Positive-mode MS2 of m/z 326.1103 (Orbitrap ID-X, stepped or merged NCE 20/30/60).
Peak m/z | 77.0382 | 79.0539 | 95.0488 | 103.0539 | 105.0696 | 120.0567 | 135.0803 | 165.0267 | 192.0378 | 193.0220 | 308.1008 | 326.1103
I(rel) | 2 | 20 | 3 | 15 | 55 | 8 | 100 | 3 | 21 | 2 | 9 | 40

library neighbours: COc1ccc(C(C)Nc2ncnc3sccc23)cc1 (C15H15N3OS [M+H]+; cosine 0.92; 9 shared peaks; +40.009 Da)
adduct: [M+H]+
formula: C15H14F3N3O2
diagnostic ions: 77.0382 = phenyl
rdbe: 9
smiles: COc1cccc(CCNC(=O)c2nccc(C(F)(F)F)n2)c1
